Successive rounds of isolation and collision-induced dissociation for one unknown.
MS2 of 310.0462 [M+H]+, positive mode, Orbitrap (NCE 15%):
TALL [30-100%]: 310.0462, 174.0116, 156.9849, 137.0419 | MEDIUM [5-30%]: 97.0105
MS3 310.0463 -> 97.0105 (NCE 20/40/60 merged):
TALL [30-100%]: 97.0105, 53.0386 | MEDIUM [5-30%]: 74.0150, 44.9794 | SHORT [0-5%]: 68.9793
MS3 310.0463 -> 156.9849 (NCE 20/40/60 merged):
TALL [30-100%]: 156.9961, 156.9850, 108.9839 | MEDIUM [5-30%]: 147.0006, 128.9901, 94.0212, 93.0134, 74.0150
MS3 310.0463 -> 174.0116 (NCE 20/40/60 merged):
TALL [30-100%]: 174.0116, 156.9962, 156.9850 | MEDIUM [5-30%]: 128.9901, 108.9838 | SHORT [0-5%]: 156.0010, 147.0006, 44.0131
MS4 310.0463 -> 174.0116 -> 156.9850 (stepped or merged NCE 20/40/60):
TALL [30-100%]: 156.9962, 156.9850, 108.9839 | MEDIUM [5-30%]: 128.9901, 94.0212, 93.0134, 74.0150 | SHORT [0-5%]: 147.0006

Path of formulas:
C15H14ClFNOS+ -(C10H9ClFNO)-> C5H5S+
C15H14ClFNOS+ -(C8H11NS)-> C7H3ClFO+
C15H14ClFNOS+ -(C8H8S)-> C7H6ClFNO+ -(H3N)-> C7H3ClFO+
Molecular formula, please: C15H13ClFNOS
Compound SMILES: O=C(NCC1(c2cccs2)CC1)c1c(F)cccc1Cl
